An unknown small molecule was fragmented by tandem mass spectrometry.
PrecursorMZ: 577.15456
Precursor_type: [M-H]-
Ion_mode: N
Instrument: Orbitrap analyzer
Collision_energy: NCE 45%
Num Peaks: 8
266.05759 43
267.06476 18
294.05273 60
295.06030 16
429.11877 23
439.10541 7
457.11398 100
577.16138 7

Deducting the [M-H]- adduct from the precursor gives 577.15456 + 1.0073 = 578.1618 Da.
Filtering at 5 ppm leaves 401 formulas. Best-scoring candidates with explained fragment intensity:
C24H30N6O7S2 +0.2 ppm, 100%
C31H28ClFN2O6 -0.3 ppm, 100%
C28H30F3N2O4PS +0.4 ppm, 97%
C27H30O14 -3.0 ppm, 97%
Tied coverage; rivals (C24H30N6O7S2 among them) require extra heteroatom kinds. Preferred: C27H30O14, -3.0 ppm, RDBE 13.
Interpreting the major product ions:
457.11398 C23H21O10-, loss of C4H8O4
429.11877 C22H21O9-, loss of C5H8O5
295.06030 C17H11O5-, loss of C10H18O9
294.05273 C17H10O5-, loss of C10H19O9
267.06476 C16H11O4-, loss of C11H18O10
266.05759 C16H10O4-, loss of C11H19O10
The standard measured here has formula C27H30O14 and structure O=c1c(-c2ccc(OC3OC(CO)C(O)C(O)C3O)cc2)coc2c(C3OC(CO)C(O)C(O)C3O)c(O)ccc12.
Be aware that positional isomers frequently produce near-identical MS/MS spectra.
